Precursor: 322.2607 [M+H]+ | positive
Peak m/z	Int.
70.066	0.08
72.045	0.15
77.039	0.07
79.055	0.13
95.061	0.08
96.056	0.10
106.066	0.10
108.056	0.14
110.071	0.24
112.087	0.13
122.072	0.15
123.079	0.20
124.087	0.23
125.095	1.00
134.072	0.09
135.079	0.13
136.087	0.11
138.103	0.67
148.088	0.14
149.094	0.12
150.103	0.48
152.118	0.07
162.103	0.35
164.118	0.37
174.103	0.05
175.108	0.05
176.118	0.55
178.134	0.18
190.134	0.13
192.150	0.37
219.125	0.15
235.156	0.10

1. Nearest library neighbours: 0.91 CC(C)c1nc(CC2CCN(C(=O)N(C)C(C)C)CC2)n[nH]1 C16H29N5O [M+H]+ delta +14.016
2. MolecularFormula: C17H31N5O
3. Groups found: urea; piperidine
4. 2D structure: CCN(C(=O)N1CCC(Cc2n[nH]c(C(C)C)n2)CC1)C(C)C
5. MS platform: Bruker timsTOF Pro 2
6. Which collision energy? 60 eV
7. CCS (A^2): 178.5
